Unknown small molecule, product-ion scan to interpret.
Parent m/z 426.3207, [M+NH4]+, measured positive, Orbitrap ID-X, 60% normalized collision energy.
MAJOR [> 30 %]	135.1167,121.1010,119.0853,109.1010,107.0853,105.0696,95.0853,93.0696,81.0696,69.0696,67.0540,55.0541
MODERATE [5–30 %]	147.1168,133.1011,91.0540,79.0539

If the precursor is [M+NH4]+, then M = 426.3207 - 18.0338 = 408.2869 Da.
Elemental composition C24H40O5 (-1.7 ppm, RDBE 5), picked from 16 formulas within 5 ppm.
Can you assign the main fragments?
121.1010 C9H13+, loss of C15H31NO5
119.0853 C9H11+, loss of C15H33NO5
109.1010 C8H13+, loss of C16H31NO5
107.0853 C8H11+, loss of C16H33NO5
95.0853 C7H11+, loss of C17H33NO5
93.0696 C7H9+, loss of C17H35NO5
81.0696 C6H9+, loss of C18H35NO5
69.0696 C5H9+, loss of C19H35NO5
55.0541 C4H7+, loss of C20H37NO5
Based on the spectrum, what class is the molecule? Prenol lipids / Diterpenoids
Identified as C=C1CCC2C(C)(C)C(O)CCC2(C)C1CCC(C)CCOC(=O)CCC(=O)O (molecular formula C24H40O5).
